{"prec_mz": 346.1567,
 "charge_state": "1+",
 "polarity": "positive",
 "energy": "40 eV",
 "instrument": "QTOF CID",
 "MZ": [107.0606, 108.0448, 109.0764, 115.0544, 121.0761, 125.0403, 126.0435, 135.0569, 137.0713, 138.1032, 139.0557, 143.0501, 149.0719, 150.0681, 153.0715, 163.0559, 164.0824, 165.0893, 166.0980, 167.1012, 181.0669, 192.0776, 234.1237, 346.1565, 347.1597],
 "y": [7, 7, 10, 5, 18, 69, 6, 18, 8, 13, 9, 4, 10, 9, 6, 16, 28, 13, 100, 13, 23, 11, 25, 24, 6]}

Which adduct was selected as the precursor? [M+H]+
Mass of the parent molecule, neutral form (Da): 345.1489
Parent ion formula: C18H21FN3O3+
Assigned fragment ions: 234.1237 C12H16N3O2+; 181.0669 C10H10FO2+; 166.0980 C8H12N3O+; 125.0403 C7H6FO+; 121.0761 C7H9N2+
Peak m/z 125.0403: C7H6FO+
What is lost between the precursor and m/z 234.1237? C6H5FO
Based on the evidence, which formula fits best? C18H20FN3O3
Anyone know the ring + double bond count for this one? 10
Substructures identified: amide, phenol, benzene ring, aryl fluoride
Suggested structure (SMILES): Cn1nc2c(cc1=O)CN(C(=O)CCCc1ccc(O)c(F)c1)CC2
